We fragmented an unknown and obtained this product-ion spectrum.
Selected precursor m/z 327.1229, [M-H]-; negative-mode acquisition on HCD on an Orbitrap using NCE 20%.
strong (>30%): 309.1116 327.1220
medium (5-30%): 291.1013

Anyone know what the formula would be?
C19H20O5
Functional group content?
ketone; phenol; alcohol; benzene ring
Enter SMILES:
CC1CC(=O)C2=C(CCC3(O)C2C(=O)c2cccc(O)c2C3O)C1
Proposed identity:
Panglimycin C
